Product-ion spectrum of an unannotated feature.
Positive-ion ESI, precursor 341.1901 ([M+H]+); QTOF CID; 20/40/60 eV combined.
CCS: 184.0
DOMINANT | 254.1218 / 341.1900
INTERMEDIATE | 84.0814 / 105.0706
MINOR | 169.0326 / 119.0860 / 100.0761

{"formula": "C17H28N2O3S", "smiles": "CCN(CCS(=O)(=O)c1cc(C)ccc1C)CC(=O)NC(C)C"}
